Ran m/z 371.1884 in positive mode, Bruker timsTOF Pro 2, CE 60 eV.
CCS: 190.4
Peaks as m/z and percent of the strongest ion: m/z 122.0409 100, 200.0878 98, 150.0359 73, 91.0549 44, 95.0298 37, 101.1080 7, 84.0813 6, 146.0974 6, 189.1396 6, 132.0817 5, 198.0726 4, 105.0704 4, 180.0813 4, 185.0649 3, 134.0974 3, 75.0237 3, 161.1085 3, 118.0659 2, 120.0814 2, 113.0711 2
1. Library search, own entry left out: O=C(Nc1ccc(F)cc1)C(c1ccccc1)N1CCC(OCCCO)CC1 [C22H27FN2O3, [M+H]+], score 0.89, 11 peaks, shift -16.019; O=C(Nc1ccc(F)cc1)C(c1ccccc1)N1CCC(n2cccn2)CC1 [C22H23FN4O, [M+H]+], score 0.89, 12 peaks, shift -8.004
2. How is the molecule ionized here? [M+H]+
3. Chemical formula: C20H23FN4O2
4. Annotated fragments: 200.0878 C13H11FN+; 150.0359 C8H5FNO+; 122.0409 C7H5FN+; 101.1080 C5H13N2+; 95.0298 C6H4F+
5. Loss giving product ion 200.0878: C7H13N3O2
6. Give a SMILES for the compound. NC(=O)N1CCCN(C(C(=O)Nc2ccc(F)cc2)c2ccccc2)CC1
7. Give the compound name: 4-{[(4-fluorophenyl)carbamoyl](phenyl)methyl}-1,4-diazepane-1-carboxamide
